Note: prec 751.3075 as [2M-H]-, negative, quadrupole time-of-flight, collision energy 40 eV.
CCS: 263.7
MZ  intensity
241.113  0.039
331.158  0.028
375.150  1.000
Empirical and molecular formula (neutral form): C18H24N4O3S. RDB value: 9. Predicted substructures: carboxylic acid, thioether, benzene ring, morpholine. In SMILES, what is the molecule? CC(C)Cn1c(SCc2ccc(C(=O)O)cc2)nnc1N1CCOCC1.
